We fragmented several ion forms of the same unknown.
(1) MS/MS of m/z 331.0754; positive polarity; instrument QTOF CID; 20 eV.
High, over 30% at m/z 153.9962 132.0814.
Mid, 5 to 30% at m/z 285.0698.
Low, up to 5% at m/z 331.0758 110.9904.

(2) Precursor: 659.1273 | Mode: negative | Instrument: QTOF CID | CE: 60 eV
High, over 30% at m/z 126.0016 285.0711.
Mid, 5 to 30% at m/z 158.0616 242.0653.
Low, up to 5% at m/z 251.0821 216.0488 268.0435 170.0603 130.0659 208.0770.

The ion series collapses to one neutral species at 330.0681 from 331.0754 as [M+H]+, 330.0673 from 659.1273 as [2M-H]-.
- Formula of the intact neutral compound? C16H14N2O4S
- Determine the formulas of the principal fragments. from the [2M-H]- precursor, 242.0653 C14H12NOS-; 216.0488 C12H10NOS-; 158.0616 C10H8NO-; 126.0016 C5H4NOS-
- Structure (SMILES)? c1ccc2c(c1)CN(C(=O)c1ccc(C(N)=O)s1)C(C(=O)O)C2
